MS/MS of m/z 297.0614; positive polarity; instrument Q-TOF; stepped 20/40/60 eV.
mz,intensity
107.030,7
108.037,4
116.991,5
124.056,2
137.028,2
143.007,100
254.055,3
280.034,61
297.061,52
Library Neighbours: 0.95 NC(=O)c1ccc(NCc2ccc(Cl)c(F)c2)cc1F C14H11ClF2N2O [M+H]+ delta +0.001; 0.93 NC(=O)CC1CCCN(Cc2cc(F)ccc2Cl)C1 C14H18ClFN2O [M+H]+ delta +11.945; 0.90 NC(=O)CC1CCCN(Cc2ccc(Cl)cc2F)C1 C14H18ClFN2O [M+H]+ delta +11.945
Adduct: [M+H]+
Candidate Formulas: C11H17FO4S2 (-3.7 ppm), C14H11ClF2N2O (+4.5 ppm), C8H14Cl2N6O2 (-4.7 ppm), C11H15ClF2N2OS (-6.9 ppm); 56 CHNOPSFCl formulas within 10 ppm
Formula: C14H11ClF2N2O
Smiles: NC(=O)c1ccc(NCc2ccc(F)c(Cl)c2)cc1F
